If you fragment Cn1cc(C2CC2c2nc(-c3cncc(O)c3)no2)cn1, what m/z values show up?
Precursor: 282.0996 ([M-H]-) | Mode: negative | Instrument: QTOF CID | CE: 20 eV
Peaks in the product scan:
105.033, 3 / 133.027, 21 / 134.037, 20 <C6H4N3O-> / 187.038, 2 <C9H5N3O2-> / 189.077, 74 <C9H9N4O-> / 282.099, 100 <C14H12N5O2->
Collision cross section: 196.1
